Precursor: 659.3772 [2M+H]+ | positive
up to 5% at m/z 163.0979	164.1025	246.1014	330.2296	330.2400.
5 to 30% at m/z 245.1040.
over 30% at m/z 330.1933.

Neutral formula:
C17H23N5O2
Q: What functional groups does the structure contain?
amide; lactam; pyridine; pyrazole
Output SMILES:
Cc1nn(C)c2ncc(NC(=O)C3CC(=O)N(CC(C)C)C3)cc12
Instrument:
Bruker timsTOF Pro 2
Energy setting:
40 eV
CCS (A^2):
258.0
